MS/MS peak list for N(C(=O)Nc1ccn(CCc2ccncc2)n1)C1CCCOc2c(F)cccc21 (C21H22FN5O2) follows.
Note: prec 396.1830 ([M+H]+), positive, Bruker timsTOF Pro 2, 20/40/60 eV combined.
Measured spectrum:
[
106.066 <100>
109.046 <5>
110.036 <8>
115.055 <3>
117.071 <6>
125.041 <6>
127.062 <19>
145.066 <5>
165.072 <24>
232.120 <4>
291.126 <8>
396.184 <5>
]
Collision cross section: 183.0
